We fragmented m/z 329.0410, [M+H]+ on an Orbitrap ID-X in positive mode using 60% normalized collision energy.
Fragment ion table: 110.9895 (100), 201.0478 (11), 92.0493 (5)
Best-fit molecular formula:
C16H12N2O2S2
Which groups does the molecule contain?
amide; benzene ring; thiophene
Structure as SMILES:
O=C(Nc1ccccc1NC(=O)c1cccs1)c1cccs1
